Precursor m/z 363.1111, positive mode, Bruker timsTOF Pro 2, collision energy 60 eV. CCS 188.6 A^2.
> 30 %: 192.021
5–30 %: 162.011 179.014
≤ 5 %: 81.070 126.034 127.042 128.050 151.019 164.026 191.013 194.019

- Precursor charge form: [M+H]+
- Exact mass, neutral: 362.1033
- Identify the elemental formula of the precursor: C18H20ClN2O4+
- What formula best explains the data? C18H19ClN2O4
- Structure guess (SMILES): O=C(COc1ccc(Cl)c2cccnc12)NC1CCC(C(=O)O)CC1
- Identity: 4-{2-[(5-chloroquinolin-8-yl)oxy]acetamido}cyclohexane-1-carboxylic acid
